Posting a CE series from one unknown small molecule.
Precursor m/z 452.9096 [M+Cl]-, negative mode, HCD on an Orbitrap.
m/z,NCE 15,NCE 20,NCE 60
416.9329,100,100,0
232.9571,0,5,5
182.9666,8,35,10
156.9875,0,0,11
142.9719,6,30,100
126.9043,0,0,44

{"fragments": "416.9329 C14H11ClIN2OS-", "formula": "C14H12ClIN2OS", "name": "2-[(4-chlorophenyl)sulfanyl]-N-(5-iodo-3-methyl-2-pyridinyl)acetamide", "smiles": "n1cc(I)cc(C)c1NC(=O)CSc1ccc(Cl)cc1"}
